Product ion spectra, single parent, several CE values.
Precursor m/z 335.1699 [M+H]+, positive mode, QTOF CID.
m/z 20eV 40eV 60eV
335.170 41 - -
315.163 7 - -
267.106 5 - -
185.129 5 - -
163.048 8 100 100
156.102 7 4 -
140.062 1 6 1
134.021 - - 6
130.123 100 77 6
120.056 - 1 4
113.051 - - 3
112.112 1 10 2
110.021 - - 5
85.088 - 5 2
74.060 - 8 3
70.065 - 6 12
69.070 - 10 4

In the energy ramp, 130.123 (C7H16NO+) starts as the base peak and 163.048 (C6H6F3N2+) ends as it.
Assign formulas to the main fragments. 163.048 C6H6F3N2+, 130.123 C7H16NO+, 70.065 C4H8N+, 69.070 C5H9+. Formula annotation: C14H21F3N4O2. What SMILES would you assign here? CCC1(C)CN(C(=O)NCc2cn(C)nc2C(F)(F)F)CCO1.
